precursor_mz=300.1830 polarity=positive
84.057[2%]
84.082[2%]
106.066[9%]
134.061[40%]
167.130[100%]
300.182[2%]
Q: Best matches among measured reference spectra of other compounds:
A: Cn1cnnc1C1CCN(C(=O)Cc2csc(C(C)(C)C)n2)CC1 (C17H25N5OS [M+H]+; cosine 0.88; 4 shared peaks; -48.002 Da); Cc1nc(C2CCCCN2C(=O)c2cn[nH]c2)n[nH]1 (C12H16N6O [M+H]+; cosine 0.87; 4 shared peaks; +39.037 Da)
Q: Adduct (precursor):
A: [M+H]+
Q: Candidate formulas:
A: C13H22FN5O2 (-0.1 ppm), C16H21N5O (+3.7 ppm), C11H21F4N5 (+8.1 ppm); 15 CHNOPSFCl formulas within 10 ppm
Q: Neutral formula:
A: C16H21N5O
Q: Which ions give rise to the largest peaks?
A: 167.130 C8H15N4+; 134.061 C8H8NO+; 106.066 C7H8N+
Q: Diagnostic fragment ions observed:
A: 84.082 = tetrahydropyridinium (piperidine type)
Q: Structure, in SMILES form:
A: C1(c2n[nH]c(C)n2)CCCCN1C(=O)c1cc[nH]c1C1CC1
Q: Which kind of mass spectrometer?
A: Bruker timsTOF Pro 2
Q: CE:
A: 20 eV
Q: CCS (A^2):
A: 169.2
